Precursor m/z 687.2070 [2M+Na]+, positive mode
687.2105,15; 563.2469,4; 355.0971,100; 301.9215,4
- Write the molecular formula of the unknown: C19H13FN4O
- Which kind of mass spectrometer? Bruker timsTOF Pro 2
- CE: 20 eV
- Collision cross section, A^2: 248.1
